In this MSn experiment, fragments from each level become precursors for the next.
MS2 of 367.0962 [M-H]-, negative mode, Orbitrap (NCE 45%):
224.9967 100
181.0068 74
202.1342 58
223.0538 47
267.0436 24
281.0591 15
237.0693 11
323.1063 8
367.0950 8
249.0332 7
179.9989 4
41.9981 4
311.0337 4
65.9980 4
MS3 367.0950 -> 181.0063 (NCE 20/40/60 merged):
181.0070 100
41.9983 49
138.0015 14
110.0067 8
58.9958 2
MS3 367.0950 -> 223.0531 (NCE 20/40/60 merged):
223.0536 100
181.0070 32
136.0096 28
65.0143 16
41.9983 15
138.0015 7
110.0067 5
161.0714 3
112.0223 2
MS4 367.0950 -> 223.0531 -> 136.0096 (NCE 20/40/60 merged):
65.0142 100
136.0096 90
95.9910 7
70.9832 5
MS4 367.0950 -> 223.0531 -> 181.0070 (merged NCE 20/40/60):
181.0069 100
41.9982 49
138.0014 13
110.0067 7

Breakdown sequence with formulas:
C16H19N2O6S- -(C9H14O4)-> C7H5N2O2S-
C16H19N2O6S- -(C6H8O4)-> C10H11N2O2S- -(C4H7O2)-> C6H4N2S-
C16H19N2O6S- -(C6H8O4)-> C10H11N2O2S- -(C3H6)-> C7H5N2O2S-
Deduce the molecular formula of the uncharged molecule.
C16H20N2O6S
Compound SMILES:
Cc1c(C(=O)O)sc2[nH]c(=O)n(C(C)(C)C(=O)OC(C)(C)C)c(=O)c12
